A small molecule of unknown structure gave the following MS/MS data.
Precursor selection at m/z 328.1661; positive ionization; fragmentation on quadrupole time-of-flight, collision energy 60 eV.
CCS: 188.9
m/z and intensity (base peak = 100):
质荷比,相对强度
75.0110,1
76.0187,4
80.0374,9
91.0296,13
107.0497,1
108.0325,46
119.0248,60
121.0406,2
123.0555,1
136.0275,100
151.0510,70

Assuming [M+H]+, what neutral mass results? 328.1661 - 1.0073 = 327.1588 Da.
We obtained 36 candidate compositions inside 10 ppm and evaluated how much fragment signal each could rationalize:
C18H21N3O3 +1.6 ppm, 100%
C15H22FN3O4 -1.9 ppm, 100%
C12H22N7O2P +4.8 ppm, 100%
C11H18FN9O2 +6.3 ppm, 100%
Result: C18H21N3O3 (+1.6 ppm, RDBE 10). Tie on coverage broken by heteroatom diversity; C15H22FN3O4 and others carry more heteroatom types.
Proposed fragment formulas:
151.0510 C7H7N2O2+, loss of C11H15NO
136.0275 C6H4N2O2+, loss of C12H18NO
119.0248 C6H3N2O+, loss of C12H19NO2
108.0325 C5H4N2O+, loss of C13H18NO2
91.0296 C5H3N2+, loss of C13H19NO3
The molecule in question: 4-(4-hydroxyphenyl)-N-(6-methoxypyridin-3-yl)piperidine-1-carboxamide (C18H21N3O3), SMILES COc1ccc(NC(=O)N2CCC(c3ccc(O)cc3)CC2)cn1.
